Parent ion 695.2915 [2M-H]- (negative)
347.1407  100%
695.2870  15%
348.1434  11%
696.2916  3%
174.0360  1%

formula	C18H21FN2O4
fragments	347.1407 C18H20FN2O4-
smiles	O=C(O)CCN(CC1CCCO1)C(=O)Cc1c[nH]c2ccc(F)cc12
name	3-[2-(5-fluoro-1H-indol-3-yl)-N-[(oxolan-2-yl)methyl]acetamido]propanoic acid
instrument	Bruker timsTOF Pro 2
collision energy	20 eV
ccs	239.3
